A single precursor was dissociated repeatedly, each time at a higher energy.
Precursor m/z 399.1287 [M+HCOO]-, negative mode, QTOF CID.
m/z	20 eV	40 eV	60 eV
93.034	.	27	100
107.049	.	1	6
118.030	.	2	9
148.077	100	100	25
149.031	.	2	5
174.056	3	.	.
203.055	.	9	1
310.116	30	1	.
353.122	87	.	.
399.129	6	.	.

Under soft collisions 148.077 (C9H10NO-) leads; under hard collisions 93.034 (C6H5O-) leads.
1. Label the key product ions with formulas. 353.122 C16H16F3N4O2-; 148.077 C9H10NO-; 93.034 C6H5O-
2. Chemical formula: C16H17F3N4O2
3. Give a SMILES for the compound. CC1Oc2ccccc2C1NC(=O)NCc1cn(C)nc1C(F)(F)F
